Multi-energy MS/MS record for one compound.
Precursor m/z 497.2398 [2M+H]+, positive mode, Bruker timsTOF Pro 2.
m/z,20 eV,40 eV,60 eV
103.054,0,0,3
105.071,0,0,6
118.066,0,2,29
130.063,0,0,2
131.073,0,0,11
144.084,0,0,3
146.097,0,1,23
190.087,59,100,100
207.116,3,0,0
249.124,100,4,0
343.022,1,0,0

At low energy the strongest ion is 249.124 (C13H17N2O3+), but at high energy 190.087 (C11H12NO2+) outgrows it.
Formula	C13H16N2O3
Smiles	CC(=O)NC(C)c1cccc(N2CCOC2=O)c1
